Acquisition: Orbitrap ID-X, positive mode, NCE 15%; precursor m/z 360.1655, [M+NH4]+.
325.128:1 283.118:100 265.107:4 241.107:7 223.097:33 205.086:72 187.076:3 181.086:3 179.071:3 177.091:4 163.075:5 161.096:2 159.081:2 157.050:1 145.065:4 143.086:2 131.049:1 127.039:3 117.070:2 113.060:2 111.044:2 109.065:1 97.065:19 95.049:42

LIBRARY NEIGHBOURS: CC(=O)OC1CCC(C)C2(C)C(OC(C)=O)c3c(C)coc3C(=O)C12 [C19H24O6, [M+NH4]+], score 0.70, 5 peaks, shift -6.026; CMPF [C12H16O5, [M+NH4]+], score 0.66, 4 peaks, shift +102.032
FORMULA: C16H22O8
CLASS: Organic acids and derivatives > Carboxylic acids and derivatives > Tricarboxylic acids and derivatives
SMILES: CC(=O)OC(C)C(C=CC(O)C(O)C1CC=CC(=O)O1)OC(C)=O
MAIN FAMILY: Lamiaceae
